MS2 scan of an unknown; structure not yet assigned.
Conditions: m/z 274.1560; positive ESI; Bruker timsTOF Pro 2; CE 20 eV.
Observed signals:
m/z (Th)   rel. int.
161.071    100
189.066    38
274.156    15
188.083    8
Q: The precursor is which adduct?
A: [M+H]+
Q: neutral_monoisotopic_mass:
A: 273.1477
Q: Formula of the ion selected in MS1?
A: C15H20N3O2+
Q: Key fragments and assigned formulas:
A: 189.066 C10H9N2O2+; 188.083 C10H10N3O+; 161.071 C9H9N2O+
Q: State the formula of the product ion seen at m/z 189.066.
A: C10H9N2O2+
Q: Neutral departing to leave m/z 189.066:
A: C5H11N
Q: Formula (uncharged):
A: C15H19N3O2
Q: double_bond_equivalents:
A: 8
Q: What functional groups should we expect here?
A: amide; benzene ring; imidazole
Q: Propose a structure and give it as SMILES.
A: Cn1c(=O)n(CC(=O)NC2CCCC2)c2ccccc21
